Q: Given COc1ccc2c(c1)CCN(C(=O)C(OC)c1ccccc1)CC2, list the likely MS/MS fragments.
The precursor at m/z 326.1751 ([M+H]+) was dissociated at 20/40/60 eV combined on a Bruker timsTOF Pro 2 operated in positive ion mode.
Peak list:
- Large, 30-100%: 91.0550 [C7H7+] 176.1080 [C11H14NO+] 266.1546 [C18H20NO+]
- Medium, 5-30%: 121.0658 [C8H9O+] 129.0703 [C10H9+] 144.0580 [C10H8O+] 145.0895 [C10H11N+] 147.0787 159.0808 [C11H11O+] 294.1494 [C19H20NO2+]
CCS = 173.0
